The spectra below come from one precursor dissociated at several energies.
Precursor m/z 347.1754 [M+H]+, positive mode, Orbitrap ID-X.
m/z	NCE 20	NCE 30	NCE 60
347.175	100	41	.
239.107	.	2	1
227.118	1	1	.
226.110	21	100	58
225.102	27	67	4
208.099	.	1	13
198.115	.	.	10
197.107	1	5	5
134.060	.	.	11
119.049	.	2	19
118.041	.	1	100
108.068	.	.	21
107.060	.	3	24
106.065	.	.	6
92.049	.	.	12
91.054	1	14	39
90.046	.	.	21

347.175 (C22H23N2O2+) dominates at low energy and 118.041 (C8H6O+) at high energy.
Elemental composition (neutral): C22H22N2O2. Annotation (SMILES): Cc1ccc(OCc2ccc(C(=O)NCc3cccnc3)cc2)cc1C.
